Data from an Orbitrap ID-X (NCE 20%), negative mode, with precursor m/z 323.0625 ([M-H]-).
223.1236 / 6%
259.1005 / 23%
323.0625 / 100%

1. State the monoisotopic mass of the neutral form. 324.0699
2. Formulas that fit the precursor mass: C15H17ClN2O2S (-0.5 ppm), C11H18FN2O4PS (-3.4 ppm), C11H15F6O2P (-5.0 ppm); 47 CHNOPSFCl formulas within 5 ppm
3. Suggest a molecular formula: C15H17ClN2O2S
4. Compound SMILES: Clc1ccc(NS(=O)(=O)c2c(C)c(C)cc(C)c2C)nc1
